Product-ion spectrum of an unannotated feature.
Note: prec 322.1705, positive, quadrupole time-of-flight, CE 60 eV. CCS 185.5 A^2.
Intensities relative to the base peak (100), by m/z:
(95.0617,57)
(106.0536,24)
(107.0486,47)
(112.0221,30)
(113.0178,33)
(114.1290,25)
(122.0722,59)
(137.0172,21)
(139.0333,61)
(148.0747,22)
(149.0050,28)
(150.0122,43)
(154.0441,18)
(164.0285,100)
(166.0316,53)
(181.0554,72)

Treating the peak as [M+H]+ leaves a neutral of 322.1705 - 1.0073 = 321.1632 Da.
Filtering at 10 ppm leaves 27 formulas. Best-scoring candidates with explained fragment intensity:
C15H23N5OS +2.8 ppm, 100%
C13H25FN3O3P +4.6 ppm, 81%
C12H21F2N5O3 +6.2 ppm, 92%
C15H20FN5O2 +9.7 ppm, 79%
Highest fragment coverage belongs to C15H23N5OS, which deviates by +2.8 ppm and has RDBE 7.
Fragments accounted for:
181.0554 C7H9N4S+, loss of C8H15NO
164.0285 C7H6N3S+, loss of C8H18N2O
150.0122 C6H4N3S+, loss of C9H20N2O
114.1290 C7H16N+, loss of C8H8N4OS
107.0486 C7H7O+, loss of C8H17N5S
With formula C15H23N5OS, the structure that explains the spectrum is CNC(CC(C)(C)C)C(=O)Nc1nc(-c2cnn(C)c2)cs1.
